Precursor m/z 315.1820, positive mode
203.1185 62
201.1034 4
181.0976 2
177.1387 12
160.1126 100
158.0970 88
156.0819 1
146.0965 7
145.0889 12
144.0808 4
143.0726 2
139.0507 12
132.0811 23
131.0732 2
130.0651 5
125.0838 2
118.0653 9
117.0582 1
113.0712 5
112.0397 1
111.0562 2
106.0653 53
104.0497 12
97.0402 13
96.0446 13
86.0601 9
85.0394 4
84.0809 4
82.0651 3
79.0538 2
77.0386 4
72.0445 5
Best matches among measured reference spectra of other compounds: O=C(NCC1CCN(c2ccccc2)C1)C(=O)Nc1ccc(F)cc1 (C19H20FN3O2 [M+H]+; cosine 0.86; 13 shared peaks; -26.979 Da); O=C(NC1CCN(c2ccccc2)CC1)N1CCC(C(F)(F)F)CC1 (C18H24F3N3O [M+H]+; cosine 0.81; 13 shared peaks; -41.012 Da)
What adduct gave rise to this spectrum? [M+H]+
Molecular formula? C17H22N4O2
Annotate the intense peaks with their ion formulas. 203.1185 C12H15N2O+, 160.1126 C11H14N+, 158.0970 C11H12N+
Predicted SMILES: Cc1noc(C)c1NC(=O)NCC1CCN(c2ccccc2)C1
Structure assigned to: 3-(3,5-dimethyl-1,2-oxazol-4-yl)-1-[(1-phenylpyrrolidin-3-yl)methyl]urea
MS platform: Bruker timsTOF Pro 2
CE: 40 eV
Collision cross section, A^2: 176.3
